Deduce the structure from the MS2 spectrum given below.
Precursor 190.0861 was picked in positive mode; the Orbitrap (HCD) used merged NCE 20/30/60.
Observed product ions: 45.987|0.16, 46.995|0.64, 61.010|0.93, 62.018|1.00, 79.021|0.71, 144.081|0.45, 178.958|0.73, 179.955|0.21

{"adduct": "[M+H]+", "formula": "C11H11NO2", "smiles": "C#Cc1ccc(CC(N)C(=O)O)cc1"}
